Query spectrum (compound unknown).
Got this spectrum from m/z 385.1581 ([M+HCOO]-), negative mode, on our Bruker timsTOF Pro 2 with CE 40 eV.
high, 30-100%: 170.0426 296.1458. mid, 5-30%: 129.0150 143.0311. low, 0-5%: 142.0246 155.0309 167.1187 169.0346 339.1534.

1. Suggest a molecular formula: C17H22F2N2O3
2. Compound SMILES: O=C(NCCCC1CCCCO1)NC1COc2cc(F)cc(F)c21
